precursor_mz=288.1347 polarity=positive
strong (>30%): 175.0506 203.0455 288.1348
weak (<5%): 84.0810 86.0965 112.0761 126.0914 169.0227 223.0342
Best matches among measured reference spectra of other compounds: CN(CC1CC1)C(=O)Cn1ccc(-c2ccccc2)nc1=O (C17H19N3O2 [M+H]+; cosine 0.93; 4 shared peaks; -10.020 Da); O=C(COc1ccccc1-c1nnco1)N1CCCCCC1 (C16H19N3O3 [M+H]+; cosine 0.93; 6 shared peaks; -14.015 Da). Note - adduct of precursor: [M+H]+. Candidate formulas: C15H17N3O3 (+1.5 ppm), C12H24ClF2NS (-4.1 ppm), C11H23ClFNO4 (-8.8 ppm); 28 CHNOPSFCl formulas within 10 ppm. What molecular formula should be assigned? C15H17N3O3. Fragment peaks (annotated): 203.0455 C10H7N2O3+, 175.0506 C9H7N2O2+. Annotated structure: O=C(COc1ccccc1-c1nnco1)N1CCCCC1. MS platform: Bruker timsTOF Pro 2. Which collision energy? 20 eV. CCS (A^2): 163.9.
